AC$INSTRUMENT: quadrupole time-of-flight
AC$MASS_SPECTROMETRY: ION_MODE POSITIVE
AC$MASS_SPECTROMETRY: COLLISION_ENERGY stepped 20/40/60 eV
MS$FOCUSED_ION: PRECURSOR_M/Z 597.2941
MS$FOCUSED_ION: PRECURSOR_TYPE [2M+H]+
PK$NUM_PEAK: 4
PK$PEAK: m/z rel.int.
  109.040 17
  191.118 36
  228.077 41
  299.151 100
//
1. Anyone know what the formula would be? C16H18N4O2
2. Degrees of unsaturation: 10
3. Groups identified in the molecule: amide; benzene ring; pyrrolidine; pyrazole
4. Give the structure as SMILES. C(=O)(c1cccc(NC(=O)c2cc(C)n[nH]2)c1)N1CCCC1
5. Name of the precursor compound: 3-methyl-N-[3-(pyrrolidine-1-carbonyl)phenyl]-1H-pyrazole-5-carboxamide
